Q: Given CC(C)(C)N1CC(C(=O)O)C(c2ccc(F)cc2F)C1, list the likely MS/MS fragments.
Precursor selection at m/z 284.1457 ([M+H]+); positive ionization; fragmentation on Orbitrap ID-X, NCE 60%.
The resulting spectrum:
	182.0777 [100.0]
	57.0698 [70.3]
	165.0511 [54.0]
	153.0510 [46.0]
	181.0461 [37.1]
	210.0727 [31.9]
	168.0621 [30.8]
	127.0353 [28.7]
	156.0619 [25.1]
	55.0177 [24.7]
	180.0620 [11.5]
	141.0510 [10.9]
	162.0715 [7.6]
	133.0448 [6.1]
	41.0386 [5.5]
	164.0433 [5.2]
	135.0605 [4.5]
	42.0338 [3.9]
